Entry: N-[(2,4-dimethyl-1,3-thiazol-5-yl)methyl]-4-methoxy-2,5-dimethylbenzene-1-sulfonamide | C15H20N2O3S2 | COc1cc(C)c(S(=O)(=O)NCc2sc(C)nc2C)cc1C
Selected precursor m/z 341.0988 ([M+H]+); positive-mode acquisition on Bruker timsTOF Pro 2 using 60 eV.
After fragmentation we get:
MAJOR (> 30 %):
100.0220 114.0376 126.0376 127.0348 141.0484
MODERATE (5–30 %):
67.0424 70.9957 72.0033 73.0110 84.0036 85.0113 91.0551 113.0300 135.0808
MINOR (≤ 5 %):
86.0069 107.0604
Ion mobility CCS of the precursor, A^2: 181.0
